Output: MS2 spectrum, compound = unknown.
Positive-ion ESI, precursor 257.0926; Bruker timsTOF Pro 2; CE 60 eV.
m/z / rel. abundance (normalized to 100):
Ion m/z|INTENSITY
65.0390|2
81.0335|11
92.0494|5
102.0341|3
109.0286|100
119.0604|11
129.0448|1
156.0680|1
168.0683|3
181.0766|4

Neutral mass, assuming [M+H]+: 257.0926 - 1.0073 = 256.0853 Da.
Accurate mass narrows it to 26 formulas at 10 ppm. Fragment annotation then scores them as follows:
C14H12N2O3 +2.1 ppm, 100%
C11H13FN2O4 -2.4 ppm, 97%
C8H13N6O2P +6.1 ppm, 100%
C7H9FN8O2 +8.1 ppm, 100%
Coverage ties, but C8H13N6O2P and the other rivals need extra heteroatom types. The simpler C14H12N2O3 is right (+2.1 ppm; RDBE 10).
Fragment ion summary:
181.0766 C12H9N2+, loss of C2H4O3
119.0604 C7H7N2+, loss of C7H6O3
109.0286 C6H5O2+, loss of C8H8N2O
102.0341 C7H4N+, loss of C7H9NO3
92.0494 C6H6N+, loss of C8H7NO3
81.0335 C5H5O+, loss of C9H8N2O2
Structural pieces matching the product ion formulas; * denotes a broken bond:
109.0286 *C(=O)c1occc1C
92.0494 *Nc1ccccc1*
81.0335 *c1occc1C
In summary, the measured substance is c1coc(C(=O)N2CC(=O)Nc3ccccc32)c1C, of composition C14H12N2O3.
